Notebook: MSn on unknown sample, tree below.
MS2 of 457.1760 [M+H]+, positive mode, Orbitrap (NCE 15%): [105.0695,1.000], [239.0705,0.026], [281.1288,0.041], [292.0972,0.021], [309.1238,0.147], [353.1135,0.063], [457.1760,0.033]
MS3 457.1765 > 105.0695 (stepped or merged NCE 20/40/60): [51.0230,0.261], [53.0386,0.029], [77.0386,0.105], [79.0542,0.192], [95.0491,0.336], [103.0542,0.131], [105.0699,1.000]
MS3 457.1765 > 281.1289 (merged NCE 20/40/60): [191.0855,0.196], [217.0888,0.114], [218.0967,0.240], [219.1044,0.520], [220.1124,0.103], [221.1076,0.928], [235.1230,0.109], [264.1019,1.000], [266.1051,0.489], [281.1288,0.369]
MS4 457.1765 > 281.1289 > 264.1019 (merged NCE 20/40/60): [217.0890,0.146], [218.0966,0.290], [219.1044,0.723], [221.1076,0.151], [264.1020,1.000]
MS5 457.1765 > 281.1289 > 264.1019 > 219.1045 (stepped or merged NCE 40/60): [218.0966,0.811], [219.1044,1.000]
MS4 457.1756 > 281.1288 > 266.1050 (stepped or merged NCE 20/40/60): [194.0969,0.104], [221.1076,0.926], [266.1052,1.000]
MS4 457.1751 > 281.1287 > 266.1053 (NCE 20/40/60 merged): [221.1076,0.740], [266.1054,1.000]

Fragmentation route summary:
C27H25N2O5+ -(C19H16N2O5)-> C8H9+
C27H25N2O5+ -(C10H8O3)-> C17H17N2O2+ -(H3N)-> C17H14NO2+ -(CHO2)-> C16H13N+
C27H25N2O5+ -(C10H8O3)-> C17H17N2O2+ -(CH3)-> C16H14N2O2+
C27H25N2O5+ -(C10H8O3)-> C17H17N2O2+ -(CH3)-> C16H14N2O2+
What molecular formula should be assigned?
C27H24N2O5
Class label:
Benzene and substituted derivatives / Biphenyls and derivatives
What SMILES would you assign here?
Cc1noc(-c2ccc(-c3ccc(CC(=O)O)cc3)cc2)c1NC(=O)OC(C)c1ccccc1
